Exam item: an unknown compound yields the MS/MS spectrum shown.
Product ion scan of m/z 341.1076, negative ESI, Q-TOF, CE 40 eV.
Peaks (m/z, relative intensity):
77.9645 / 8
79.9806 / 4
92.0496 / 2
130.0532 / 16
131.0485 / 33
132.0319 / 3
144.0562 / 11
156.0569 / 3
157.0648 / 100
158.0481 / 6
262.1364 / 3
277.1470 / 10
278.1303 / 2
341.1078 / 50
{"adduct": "[M-H]-", "formula": "C17H18N4O2S", "smiles": "N#Cc1cc(S(N)(=O)=O)ccc1N1CCN(c2ccccc2)CC1"}
